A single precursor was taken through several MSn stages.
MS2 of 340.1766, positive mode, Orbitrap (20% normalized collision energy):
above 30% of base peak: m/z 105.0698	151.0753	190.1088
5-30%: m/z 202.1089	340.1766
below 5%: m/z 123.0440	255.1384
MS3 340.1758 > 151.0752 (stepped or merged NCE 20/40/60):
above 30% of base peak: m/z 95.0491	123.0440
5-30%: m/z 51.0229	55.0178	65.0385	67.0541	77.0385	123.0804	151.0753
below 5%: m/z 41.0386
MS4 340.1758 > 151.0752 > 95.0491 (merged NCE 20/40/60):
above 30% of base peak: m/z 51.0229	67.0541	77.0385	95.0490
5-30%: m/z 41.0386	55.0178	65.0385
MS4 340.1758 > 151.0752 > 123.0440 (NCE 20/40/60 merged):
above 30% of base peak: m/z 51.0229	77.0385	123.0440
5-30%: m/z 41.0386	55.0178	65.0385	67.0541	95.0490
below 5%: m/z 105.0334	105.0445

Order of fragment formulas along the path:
C18H22N5O2+ -(C9H11N5)-> C9H11O2+ -(C3H4O)-> C6H7O+
C18H22N5O2+ -(C9H11N5)-> C9H11O2+ -(C2H4)-> C7H7O2+
Note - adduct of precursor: [M+H]+. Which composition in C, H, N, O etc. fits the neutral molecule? C18H21N5O2. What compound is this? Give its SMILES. CCOc1cccc(CNc2nn[nH]n2)c1OCc1ccc(C)cc1.
